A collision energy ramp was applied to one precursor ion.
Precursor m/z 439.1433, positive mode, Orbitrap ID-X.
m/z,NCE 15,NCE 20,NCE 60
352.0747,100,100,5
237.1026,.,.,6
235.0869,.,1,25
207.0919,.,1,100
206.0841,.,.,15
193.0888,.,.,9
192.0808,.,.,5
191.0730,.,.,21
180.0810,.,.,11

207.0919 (C14H11N2+) becomes the base peak at high energy, while 352.0747 (C18H14N3O3S+) holds that role at low energy.
{"adduct": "[M+H]+", "fragments": "352.0747 C18H14N3O3S+; 235.0869 C15H11N2O+; 207.0919 C14H11N2+", "formula": "C22H22N4O4S", "smiles": "O=C1Nc2ccc(CN3C(=O)CSC3=O)cc2C1=Cc1cc(CN2CCOCC2)c[nH]1"}
